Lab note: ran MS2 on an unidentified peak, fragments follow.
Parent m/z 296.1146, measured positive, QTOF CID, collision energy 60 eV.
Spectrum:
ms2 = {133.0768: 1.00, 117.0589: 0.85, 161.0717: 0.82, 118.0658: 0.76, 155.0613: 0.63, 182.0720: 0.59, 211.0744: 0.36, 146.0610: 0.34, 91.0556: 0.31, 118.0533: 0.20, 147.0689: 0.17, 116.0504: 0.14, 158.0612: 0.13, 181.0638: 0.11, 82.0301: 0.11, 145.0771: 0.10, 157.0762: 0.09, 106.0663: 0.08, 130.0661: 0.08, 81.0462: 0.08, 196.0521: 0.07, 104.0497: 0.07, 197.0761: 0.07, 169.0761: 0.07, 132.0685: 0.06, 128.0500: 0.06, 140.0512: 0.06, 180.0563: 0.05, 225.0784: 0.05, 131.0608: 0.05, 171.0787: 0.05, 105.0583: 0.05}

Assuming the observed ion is [M+H]+, M is 296.1146 - 1.0073 = 295.1073 Da.
Mass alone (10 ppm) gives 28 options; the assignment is C15H13N5O2, error +1.4 ppm, RDBE 12.
Diagnostic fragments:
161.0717 C9H9N2O+, loss of C6H5N3O
146.0610 C9H8NO+, loss of C6H6N4O
133.0768 C8H9N2+, loss of C7H5N3O2
118.0658 C8H8N+, loss of C7H6N4O2
118.0533 C7H6N2+, loss of C8H8N3O2
117.0589 C8H7N+, loss of C7H7N4O2
91.0556 C7H7+, loss of C8H7N5O2; benzyl/tropylium
Fragment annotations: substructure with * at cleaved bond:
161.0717 *Nc1ccc2c(c1)CC(=O)N2C
146.0610 *c1ccc2c(c1)CC(=O)N2C
The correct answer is 1-methyl-5-({3-methyl-[1,2]oxazolo[5,4-d]pyrimidin-4-yl}amino)-2,3-dihydro-1H-indol-2-one, C15H13N5O2, SMILES Cc1noc2ncnc(Nc3ccc4c(c3)CC(=O)N4C)c12.
